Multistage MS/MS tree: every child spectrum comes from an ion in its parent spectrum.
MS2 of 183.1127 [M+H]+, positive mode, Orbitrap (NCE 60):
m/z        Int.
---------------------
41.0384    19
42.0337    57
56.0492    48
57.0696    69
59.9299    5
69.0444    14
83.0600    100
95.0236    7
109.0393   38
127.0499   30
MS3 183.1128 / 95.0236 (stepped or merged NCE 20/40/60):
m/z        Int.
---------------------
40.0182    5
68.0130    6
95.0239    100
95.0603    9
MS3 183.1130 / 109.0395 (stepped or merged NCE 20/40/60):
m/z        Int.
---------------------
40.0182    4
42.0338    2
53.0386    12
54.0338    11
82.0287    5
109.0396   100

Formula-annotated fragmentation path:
C9H15N2O2+, minus C5H12O gives C4H3N2O+
C9H15N2O2+, minus C4H10O gives C5H5N2O+
FORMULA: C9H14N2O2
SMILES: Cc1nn(C(C)(C)C)cc1C(=O)O
